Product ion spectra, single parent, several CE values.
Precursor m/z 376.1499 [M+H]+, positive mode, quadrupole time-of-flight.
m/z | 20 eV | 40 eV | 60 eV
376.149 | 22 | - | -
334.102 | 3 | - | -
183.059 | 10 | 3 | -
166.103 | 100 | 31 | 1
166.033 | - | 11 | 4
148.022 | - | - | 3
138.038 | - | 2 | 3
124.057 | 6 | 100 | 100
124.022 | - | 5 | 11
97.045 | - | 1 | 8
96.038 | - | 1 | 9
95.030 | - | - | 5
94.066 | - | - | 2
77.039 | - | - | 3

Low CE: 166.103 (C10H13FN+) most intense. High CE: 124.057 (C7H7FN+) most intense.
fragments	166.103 C10H13FN+; 124.057 C7H7FN+
formula	C19H22FN3O2S
smiles	c1ccc(SCC(N)=O)c(NC(=O)CN(c2ccc(F)cc2)C(C)C)c1
name	2-[(2-{2-[(4-fluorophenyl)(propan-2-yl)amino]acetamido}phenyl)sulfanyl]acetamide
